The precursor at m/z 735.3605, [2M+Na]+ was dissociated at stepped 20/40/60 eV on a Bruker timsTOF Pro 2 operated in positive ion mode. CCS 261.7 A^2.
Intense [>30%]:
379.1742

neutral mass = 356.1848
formula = C19H24N4O3
